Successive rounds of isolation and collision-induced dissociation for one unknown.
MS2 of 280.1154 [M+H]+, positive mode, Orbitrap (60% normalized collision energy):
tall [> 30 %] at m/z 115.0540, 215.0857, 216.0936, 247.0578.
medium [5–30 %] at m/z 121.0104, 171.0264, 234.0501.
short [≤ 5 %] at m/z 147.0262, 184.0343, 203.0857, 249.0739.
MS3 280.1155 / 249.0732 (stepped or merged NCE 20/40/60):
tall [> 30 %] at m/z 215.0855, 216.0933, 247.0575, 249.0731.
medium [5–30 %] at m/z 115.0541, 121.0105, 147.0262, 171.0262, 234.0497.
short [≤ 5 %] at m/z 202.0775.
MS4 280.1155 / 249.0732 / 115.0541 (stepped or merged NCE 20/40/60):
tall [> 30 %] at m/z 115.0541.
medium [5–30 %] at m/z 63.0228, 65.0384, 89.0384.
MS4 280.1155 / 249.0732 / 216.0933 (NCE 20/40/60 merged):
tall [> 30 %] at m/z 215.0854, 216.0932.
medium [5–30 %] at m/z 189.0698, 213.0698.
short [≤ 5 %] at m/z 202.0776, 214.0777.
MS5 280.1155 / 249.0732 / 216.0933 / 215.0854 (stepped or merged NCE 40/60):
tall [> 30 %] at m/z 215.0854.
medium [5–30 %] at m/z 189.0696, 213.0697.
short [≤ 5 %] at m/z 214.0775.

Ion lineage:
C18H18NS+, minus CH5N gives C17H13S+, minus HS gives C17H12+, minus H gives C17H11+
Question: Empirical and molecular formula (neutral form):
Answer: C18H17NS
Question: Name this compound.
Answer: IFN alpha-IFNAR-IN-1
Question: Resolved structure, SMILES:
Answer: CNCc1ccccc1Sc1cccc2ccccc12
